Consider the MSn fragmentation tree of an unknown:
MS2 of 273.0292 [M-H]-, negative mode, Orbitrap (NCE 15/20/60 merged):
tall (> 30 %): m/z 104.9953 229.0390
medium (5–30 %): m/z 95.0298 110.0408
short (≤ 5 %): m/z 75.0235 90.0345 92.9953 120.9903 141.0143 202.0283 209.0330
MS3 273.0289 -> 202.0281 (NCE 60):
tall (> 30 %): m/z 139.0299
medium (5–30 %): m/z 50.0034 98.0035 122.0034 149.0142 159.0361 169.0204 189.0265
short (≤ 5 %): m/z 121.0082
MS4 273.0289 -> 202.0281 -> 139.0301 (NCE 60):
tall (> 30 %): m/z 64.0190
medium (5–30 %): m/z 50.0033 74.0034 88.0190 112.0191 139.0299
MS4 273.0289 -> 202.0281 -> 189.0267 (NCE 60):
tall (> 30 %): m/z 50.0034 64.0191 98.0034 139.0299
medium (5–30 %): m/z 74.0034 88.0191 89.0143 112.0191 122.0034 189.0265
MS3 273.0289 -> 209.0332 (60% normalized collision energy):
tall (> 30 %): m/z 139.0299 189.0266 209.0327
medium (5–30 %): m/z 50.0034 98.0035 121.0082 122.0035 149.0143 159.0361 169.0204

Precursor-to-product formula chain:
C11H5F4N2O2- -(CHFO2)-> C10H4F3N2-
1. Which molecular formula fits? C11H6F4N2O2
2. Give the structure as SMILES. O=C(O)c1cnn(-c2ccccc2F)c1C(F)(F)F
